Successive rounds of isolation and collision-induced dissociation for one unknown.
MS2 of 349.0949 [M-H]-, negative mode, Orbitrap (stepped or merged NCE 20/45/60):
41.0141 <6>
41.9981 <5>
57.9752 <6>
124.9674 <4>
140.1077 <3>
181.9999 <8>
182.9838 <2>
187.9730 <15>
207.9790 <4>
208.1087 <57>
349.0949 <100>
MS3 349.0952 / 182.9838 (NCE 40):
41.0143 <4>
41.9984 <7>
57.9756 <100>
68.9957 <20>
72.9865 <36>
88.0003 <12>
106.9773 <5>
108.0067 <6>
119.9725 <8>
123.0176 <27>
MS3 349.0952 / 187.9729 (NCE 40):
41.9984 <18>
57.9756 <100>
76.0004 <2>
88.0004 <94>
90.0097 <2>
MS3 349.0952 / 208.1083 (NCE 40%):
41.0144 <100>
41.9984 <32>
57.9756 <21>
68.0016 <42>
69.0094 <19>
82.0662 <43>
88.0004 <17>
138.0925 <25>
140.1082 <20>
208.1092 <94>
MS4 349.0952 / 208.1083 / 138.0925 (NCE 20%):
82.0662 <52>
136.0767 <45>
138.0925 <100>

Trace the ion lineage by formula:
C13H16F3N4O2S-, minus C8H16FNO gives C5F2N3OS-
Formula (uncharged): C13H17F3N4O2S. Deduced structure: O=C(Nc1nnc(CC(F)(F)F)s1)N1CCCC1C1CCCO1.
